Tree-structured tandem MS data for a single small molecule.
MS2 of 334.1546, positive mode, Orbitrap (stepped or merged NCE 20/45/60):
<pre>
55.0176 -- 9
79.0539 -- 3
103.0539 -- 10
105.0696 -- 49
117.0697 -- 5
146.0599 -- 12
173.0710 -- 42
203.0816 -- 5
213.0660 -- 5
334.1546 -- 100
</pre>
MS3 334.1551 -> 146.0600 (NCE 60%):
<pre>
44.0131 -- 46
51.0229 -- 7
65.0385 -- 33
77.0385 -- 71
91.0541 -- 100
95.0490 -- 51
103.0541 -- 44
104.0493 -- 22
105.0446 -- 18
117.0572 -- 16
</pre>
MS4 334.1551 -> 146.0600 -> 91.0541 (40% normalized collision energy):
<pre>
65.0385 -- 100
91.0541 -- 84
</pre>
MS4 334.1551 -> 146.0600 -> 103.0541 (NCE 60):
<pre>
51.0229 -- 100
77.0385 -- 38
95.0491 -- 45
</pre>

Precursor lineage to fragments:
C20H20N3O2+ -(C11H12N2O)-> C9H8NO+ -(C2HNO)-> C7H7+
C20H20N3O2+ -(C11H12N2O)-> C9H8NO+ -(CHNO)-> C8H7+
Question: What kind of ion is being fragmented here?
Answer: [M+H]+
Question: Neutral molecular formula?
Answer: C20H19N3O2
Question: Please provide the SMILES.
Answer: c1ccc(-c2cc(=O)n(CC(=O)NC(C)c3ccccc3)cn2)cc1
